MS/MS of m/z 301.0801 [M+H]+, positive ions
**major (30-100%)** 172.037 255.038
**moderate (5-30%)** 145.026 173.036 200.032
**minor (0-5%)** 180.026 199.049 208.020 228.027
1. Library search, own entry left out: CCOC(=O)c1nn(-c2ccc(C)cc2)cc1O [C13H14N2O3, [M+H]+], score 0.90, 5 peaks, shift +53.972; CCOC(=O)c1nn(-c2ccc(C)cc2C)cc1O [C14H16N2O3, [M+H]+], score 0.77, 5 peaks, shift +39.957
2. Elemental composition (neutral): C13H11F3N2O3
3. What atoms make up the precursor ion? C13H12F3N2O3+
4. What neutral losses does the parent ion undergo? C2H6O (ethanol) to 255.038
5. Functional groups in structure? ester; benzene ring; pyrazole; trifluoromethyl
6. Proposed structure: CCOC(=O)c1nn(-c2cccc(C(F)(F)F)c2)cc1O
7. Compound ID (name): ethyl 4-hydroxy-1-[3-(trifluoromethyl)phenyl]-1H-pyrazole-3-carboxylate
8. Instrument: Bruker timsTOF Pro 2
9. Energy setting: 40 eV
10. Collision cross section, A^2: 165.3
